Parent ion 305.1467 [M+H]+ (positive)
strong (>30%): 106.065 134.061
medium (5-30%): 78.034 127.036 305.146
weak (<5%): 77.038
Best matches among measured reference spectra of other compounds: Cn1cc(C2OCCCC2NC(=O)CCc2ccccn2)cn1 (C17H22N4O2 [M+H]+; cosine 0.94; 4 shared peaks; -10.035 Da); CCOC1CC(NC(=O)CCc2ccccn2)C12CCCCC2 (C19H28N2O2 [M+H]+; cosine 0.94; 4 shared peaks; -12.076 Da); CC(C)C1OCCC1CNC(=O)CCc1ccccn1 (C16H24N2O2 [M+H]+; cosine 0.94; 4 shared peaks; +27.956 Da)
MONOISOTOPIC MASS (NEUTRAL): 304.1387
Possible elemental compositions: C12H24N4OS2 (+0.9 ppm), C17H18F2N2O (+2.3 ppm), C12H18F6N2 (+6.6 ppm); 29 CHNOPSFCl formulas within 10 ppm
Candidate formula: C17H18F2N2O
Fragment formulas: 134.061 C8H8NO+, 106.065 C7H8N+, 78.034 C5H4N+
Write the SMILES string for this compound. CC(CNC(=O)CCc1ccccn1)c1ccc(F)c(F)c1
Identified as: N-[2-(3,4-difluorophenyl)propyl]-3-(pyridin-2-yl)propanamide
MS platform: Bruker timsTOF Pro 2
CE: 20/40/60 eV combined
CCS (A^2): 163.6
